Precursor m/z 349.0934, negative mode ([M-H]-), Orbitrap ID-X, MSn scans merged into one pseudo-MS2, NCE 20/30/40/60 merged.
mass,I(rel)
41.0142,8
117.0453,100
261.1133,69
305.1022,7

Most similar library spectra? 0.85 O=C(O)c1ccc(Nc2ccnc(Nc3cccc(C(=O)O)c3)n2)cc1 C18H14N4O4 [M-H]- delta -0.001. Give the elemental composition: C18H14N4O4. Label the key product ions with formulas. 305.1022 C17H13N4O2-, 261.1133 C16H13N4-. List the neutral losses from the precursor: CO2 (carbon dioxide) to 305.1022. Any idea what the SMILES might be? O=C(O)c1cccc(Nc2ccnc(Nc3ccccc3C(=O)O)n2)c1.
